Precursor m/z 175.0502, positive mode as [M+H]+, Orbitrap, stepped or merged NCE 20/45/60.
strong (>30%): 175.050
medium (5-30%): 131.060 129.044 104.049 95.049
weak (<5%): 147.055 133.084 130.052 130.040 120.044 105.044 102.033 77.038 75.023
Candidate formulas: C9H6N2O2 (0.0 ppm), C6H10ClF3 (+3.5 ppm), C4H7ClN6 (+4.9 ppm). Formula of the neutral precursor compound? C9H6N2O2. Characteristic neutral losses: CO (carbon monoxide) to 147.055; CO2 (carbon dioxide) to 131.060; CH2O2 (formic acid (or H2O + CO)) to 129.044. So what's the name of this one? Quinoxaline-6-carboxylic acid. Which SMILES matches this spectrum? O=C(O)c1ccc2nccnc2c1.
